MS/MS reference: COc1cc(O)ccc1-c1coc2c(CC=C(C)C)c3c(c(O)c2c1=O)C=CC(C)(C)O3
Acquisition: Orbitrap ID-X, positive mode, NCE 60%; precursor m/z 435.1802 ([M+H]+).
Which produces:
135.081 (100)
213.055 (98)
231.065 (87)
189.018 (72)
159.044 (50)
189.055 (37)
361.107 (33)
117.070 (32)
343.096 (31)
185.060 (23)
346.083 (23)
163.075 (19)
